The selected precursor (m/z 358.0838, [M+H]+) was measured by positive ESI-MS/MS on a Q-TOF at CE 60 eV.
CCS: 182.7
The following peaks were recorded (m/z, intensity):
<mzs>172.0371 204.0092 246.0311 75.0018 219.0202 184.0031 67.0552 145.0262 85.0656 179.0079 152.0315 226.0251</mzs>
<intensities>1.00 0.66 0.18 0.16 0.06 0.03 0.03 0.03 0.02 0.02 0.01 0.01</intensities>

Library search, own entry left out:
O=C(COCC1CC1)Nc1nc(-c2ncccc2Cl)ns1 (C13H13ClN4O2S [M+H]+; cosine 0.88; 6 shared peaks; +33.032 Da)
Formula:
C15H14F3N3O2S
For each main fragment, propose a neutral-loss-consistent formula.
246.0311 C9H7F3N3S+
Q: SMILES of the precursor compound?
c1cc(-c2nsc(NC(=O)C3CCOCC3)n2)cc(C(F)(F)F)c1
